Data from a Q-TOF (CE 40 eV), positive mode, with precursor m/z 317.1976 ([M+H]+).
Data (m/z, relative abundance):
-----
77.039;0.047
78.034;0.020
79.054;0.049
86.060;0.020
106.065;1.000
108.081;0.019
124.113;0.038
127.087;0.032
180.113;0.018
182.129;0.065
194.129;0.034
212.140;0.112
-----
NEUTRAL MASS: 316.1899
PRECURSOR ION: C17H25N4O2+
FRAGMENTS: 212.140 C10H18N3O2+, 182.129 C9H16N3O+, 106.065 C7H8N+
FORMULA: C17H24N4O2
RDBE: 8
GROUPS: methoxy; secondary amine; pyridine; pyrazole
SMILES: c1(C)ccncc1CNC1CCOC1c1cnn(CCOC)c1
